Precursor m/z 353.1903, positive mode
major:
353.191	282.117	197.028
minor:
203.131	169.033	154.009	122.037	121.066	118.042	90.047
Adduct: [M+H]+
Formula: C18H28N2O3S
Smiles: CCN(CCCN1CCCC1)C(=O)c1ccc(C)c(S(C)(=O)=O)c1
Instrument: Bruker timsTOF Pro 2
Collision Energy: 20/40/60 eV combined
Ccs: 187.4
